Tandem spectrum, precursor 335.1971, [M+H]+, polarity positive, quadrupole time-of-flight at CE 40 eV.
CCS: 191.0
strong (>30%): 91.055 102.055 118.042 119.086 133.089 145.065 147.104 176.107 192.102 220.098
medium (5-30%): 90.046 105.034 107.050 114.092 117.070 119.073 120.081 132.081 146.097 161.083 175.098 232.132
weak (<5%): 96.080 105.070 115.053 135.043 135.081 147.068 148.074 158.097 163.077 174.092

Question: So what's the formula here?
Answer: C18H26N2O4
Question: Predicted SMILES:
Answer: c1cc(C(=O)N(C)C(C)C(=O)O)ccc1CN1CC(C)OC(C)C1
